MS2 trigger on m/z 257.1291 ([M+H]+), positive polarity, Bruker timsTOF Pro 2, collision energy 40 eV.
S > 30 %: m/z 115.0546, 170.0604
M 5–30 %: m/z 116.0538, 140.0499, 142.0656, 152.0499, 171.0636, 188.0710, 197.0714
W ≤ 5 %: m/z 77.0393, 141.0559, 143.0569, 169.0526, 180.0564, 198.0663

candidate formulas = C9H22Cl2N4 (-1.3 ppm), C15H16N2O2 (+2.5 ppm), C13H21O3P (-3.9 ppm), C12H20ClF3 (+4.9 ppm); 18 CHNOPSFCl formulas within 10 ppm
formula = C15H16N2O2
fragments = 197.0714 C12H9N2O+, 170.0604 C11H8NO+, 142.0656 C10H8N+
smiles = CC(C)NC(=O)c1ccc(Oc2ccccc2)cn1
name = 5-phenoxy-N-(propan-2-yl)pyridine-2-carboxamide
